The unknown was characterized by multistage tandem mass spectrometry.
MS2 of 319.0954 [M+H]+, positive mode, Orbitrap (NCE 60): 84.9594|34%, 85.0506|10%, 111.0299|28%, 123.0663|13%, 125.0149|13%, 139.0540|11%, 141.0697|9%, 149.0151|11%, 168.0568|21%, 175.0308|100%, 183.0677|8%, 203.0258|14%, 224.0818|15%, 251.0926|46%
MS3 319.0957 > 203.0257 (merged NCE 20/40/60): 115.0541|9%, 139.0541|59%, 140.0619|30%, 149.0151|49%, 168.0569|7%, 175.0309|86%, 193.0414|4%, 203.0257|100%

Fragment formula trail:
C15H16ClN4O2+ -(C3H8N4O)-> C12H8ClO+
Question: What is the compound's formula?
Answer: C15H15ClN4O2
Question: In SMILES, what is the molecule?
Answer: CCC1=C(C(=O)OC)C(c2ccccc2Cl)N2NC=NC2=N1
